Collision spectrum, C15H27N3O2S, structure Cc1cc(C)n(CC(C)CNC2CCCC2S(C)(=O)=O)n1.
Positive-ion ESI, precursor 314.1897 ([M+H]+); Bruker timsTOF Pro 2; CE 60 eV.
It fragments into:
109.076 100 C6H9N2+
151.123 76 C9H15N2+
97.076 24 C5H9N2+
79.054 8 C6H7+
68.049 7 C4H6N+
82.065 7 C5H8N+
95.061 6 C5H7N2+
135.092 4 C8H11N2+
80.050 3 C5H6N+
CCS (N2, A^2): 167.9
